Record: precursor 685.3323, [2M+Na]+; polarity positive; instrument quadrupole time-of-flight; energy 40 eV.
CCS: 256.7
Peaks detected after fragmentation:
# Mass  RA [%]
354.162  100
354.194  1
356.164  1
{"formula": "C18H25N3OS", "precursor_ion": "C36H50N6NaO2S2+", "fragments": "354.162 C18H25N3NaOS+"}
